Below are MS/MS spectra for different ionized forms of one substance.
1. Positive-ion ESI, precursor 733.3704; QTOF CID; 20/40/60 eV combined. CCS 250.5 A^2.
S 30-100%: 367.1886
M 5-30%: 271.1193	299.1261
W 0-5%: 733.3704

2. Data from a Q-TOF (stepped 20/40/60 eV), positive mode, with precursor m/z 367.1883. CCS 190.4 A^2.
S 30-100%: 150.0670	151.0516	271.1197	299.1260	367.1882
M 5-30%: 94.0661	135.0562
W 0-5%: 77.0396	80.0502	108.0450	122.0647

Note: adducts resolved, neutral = 366.1816 from 733.3704 as [2M+H]+, 366.1810 from 367.1883 as [M+H]+.
Neutral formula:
C19H22N6O2
Peak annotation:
from the [M+H]+ precursor, 299.1260 C14H15N6O2+, 150.0670 C7H8N3O+
Structural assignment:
Cn1ccc(-c2noc(C3CCc4nnn(C5CCCC5)c4C3)n2)cc1=O
